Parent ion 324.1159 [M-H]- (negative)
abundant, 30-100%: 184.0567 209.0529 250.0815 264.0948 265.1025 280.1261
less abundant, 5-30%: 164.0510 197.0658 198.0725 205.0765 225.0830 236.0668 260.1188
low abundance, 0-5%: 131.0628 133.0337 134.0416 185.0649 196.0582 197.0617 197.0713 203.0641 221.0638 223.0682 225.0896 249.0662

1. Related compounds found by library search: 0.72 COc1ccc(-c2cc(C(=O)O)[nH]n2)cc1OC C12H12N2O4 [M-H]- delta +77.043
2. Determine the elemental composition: C18H16FN3O2
3. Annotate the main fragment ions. 280.1261 C17H15FN3-; 264.0948 C16H11FN3-; 260.1188 C17H14N3-; 250.0815 C15H9FN3-; 184.0567 C12H7FN-
4. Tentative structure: CCc1nn(C)cc1C=Cc1cc(C(=O)O)c2ccc(F)cc2n1
5. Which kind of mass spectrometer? Bruker timsTOF Pro 2
6. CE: 40 eV
7. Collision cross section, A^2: 189.7
